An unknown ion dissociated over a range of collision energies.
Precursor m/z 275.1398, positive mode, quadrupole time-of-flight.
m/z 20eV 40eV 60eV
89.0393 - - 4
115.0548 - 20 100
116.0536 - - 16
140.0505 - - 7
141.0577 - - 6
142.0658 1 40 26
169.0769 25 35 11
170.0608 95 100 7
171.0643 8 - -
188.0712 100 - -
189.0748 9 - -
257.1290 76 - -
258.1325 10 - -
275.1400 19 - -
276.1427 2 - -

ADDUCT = [M+H]+
FORMULA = C15H18N2O3
NAME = N-(1,3-dihydroxy-2-methylpropan-2-yl)-2-methylquinoline-8-carboxamide
SMILES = Cc1ccc2cccc(C(=O)NC(C)(CO)CO)c2n1
